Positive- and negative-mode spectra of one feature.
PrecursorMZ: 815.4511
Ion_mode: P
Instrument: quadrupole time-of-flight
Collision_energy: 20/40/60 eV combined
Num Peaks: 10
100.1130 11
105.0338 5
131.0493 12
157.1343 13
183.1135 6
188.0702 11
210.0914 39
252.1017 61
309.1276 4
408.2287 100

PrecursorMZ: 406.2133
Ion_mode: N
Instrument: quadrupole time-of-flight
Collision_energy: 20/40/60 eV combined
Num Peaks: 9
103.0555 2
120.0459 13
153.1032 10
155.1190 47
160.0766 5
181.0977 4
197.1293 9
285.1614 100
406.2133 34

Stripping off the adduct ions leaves 407.2219 from 815.4511 as [2M+H]+, 407.2206 from 406.2133 as [M-H]-.
{"formula": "C24H29N3O3", "fragments": "from the [2M+H]+ precursor, 408.2287 C24H30N3O3+; 252.1017 C16H14NO2+; 210.0914 C14H12NO+; 157.1343 C8H17N2O+; 131.0493 C9H7O+", "smiles": "O=C(CC(NC(=O)c1ccccc1)c1ccccc1)NCC(=O)NC1CCCCC1"}
